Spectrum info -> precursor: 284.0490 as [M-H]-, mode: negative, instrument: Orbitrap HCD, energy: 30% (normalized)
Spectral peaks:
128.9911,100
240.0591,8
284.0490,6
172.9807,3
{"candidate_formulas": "C13H13ClFNO3 (-1.8 ppm), C16H12ClNO2 (+2.2 ppm), C7H13F5NO3P (+3.4 ppm), C6H10ClF2N7O2 (+3.6 ppm); 19 CHNOPSFCl formulas within 5 ppm", "formula": "C13H13ClFNO3", "fragments": "240.0591 C12H12ClFNO-; 128.9911 C6H3ClF-", "smiles": "CC1(C(=O)O)CCN(C(=O)c2ccc(Cl)cc2F)C1"}
